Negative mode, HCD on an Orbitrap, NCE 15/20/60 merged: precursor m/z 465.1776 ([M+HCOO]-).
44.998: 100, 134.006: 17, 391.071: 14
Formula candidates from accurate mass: C23H24N4O4 (-0.9 ppm), C18H25ClN8O2 (+1.2 ppm), C21H23F3N4O2 (+5.0 ppm); 74 CHNOPSFCl formulas within 5 ppm. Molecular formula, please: C23H24N4O4. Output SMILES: c1c(-c2nnc(C)o2)n(CC(=O)NCCc2ccc(OC)c(OC)c2)c2ccccc12.
